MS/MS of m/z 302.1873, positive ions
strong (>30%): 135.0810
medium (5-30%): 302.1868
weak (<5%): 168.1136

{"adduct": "[M+H]+", "neutral_mass": "301.1790", "formula": "C17H23N3O2", "precursor_ion": "C17H24N3O2+", "smiles": "COc1cc(CNc2nnc(CC3CCCC3)o2)ccc1C", "instrument": "Bruker timsTOF Pro 2", "collision_energy": "20 eV"}
